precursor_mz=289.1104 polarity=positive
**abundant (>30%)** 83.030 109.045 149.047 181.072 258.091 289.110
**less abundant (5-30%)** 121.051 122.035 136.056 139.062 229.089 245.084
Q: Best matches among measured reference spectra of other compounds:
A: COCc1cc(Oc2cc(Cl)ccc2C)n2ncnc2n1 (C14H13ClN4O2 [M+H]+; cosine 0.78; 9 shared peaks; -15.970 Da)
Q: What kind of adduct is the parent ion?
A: [M+H]+
Q: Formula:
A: C14H13FN4O2
Q: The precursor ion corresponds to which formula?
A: C14H14FN4O2+
Q: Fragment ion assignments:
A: 258.091 C13H11FN4O+, 181.072 C7H9N4O2+, 121.051 C5H5N4+, 109.045 C7H6F+, 83.030 C5H4F+
Q: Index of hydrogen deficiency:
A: 10
Q: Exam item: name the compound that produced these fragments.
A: 7-(5-fluoro-2-methylphenoxy)-5-(methoxymethyl)-[1,2,4]triazolo[1,5-a]pyrimidine
Q: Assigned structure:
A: COCc1cc(Oc2cc(F)ccc2C)n2ncnc2n1
Q: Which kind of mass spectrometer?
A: Bruker timsTOF Pro 2
Q: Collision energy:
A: 40 eV
Q: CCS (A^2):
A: 163.6
